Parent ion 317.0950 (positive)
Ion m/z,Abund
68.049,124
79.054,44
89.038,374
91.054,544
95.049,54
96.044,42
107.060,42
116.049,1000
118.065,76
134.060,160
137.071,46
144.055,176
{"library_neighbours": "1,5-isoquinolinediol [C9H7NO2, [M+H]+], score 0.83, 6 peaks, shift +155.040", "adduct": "[M+H]+", "formula": "C16H16N2O3S", "precursor_ion": "C16H17N2O3S+", "fragments": "134.060 C8H8NO+, 118.065 C8H8N+, 116.049 C8H6N+, 95.049 C6H7O+, 91.054 C7H7+, 89.038 C7H5+, 79.054 C6H7+, 68.049 C4H6N+", "smiles": "Cc1cccc(S(=O)(=O)N2CC3C4C=CC(O4)C3C2)c1C#N", "instrument": "Orbitrap ID-X", "collision_energy": "60% (normalized)"}
